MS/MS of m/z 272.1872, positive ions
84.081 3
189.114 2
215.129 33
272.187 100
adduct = [M+H]+
formula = C15H21N5
smiles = CN1CCN(c2nc(N(C)C)c3ccccc3n2)CC1
instrument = Orbitrap ID-X
collision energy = NCE 20
